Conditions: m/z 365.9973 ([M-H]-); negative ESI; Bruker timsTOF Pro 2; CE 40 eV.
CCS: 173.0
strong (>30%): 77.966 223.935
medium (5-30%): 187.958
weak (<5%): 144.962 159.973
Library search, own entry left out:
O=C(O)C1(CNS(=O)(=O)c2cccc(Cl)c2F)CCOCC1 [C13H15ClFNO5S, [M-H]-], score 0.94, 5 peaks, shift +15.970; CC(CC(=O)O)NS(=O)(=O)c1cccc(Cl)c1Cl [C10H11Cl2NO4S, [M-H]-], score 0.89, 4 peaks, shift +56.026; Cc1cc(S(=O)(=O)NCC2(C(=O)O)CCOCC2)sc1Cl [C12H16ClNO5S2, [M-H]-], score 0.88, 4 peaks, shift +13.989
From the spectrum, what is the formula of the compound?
C13H15Cl2NO5S
Identify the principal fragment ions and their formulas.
223.935 C6H4Cl2NO2S-, 187.958 C6H3ClNO2S-, 77.966 NO2S-
What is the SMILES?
O=C(O)C1(CNS(=O)(=O)c2c(Cl)cccc2Cl)CCOCC1
